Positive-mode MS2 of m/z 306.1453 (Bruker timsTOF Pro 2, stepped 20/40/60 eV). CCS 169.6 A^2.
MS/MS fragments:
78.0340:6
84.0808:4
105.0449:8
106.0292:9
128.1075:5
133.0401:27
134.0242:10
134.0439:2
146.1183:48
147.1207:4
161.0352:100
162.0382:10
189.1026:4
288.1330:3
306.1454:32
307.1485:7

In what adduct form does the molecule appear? [M+H]+. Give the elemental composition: C15H19N3O4. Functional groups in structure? amide, alcohol, morpholine, furan, pyrazole. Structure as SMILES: CC1(C)CN(C(=O)c2cc(-c3ccoc3)n[nH]2)CC(CO)O1.
